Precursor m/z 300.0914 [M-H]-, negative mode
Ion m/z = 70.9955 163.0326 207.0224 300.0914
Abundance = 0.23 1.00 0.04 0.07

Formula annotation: C14H15N5OS
Which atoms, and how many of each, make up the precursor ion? C14H14N5OS-
Contained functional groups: amide; pyrazole; thiazole
Report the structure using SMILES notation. Cc1nc(-n2cccc2)sc1C(=O)NCCn1cccn1
MS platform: Orbitrap ID-X
Energy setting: NCE 20
